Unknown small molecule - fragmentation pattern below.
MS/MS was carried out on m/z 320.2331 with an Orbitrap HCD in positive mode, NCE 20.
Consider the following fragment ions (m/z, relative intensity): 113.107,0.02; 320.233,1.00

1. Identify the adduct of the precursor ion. [M+H]+
2. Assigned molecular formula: C18H29N3O2
3. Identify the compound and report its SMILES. CN1CCN(CC#CCOC2CCN(C(=O)C3CC3)CC2)CC1
